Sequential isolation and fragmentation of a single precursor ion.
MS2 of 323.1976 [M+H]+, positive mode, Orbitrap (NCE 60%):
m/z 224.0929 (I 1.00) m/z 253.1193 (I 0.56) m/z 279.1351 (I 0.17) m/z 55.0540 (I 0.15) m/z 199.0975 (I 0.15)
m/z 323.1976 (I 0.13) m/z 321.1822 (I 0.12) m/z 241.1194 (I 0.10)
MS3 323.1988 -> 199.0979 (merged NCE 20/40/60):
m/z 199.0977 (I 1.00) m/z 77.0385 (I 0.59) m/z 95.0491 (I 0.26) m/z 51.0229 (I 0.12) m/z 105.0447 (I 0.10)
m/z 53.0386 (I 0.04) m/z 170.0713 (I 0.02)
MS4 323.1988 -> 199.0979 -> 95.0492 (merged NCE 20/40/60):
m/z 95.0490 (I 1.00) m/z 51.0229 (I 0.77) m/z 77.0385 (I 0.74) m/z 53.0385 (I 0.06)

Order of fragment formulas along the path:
C18H23N6+ -(C7H12N2)-> C11H11N4+
Q: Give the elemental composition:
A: C18H22N6
Q: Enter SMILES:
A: CC1CCN(c2nc(Nc3ccccc3)c3cnn(C)c3n2)CC1
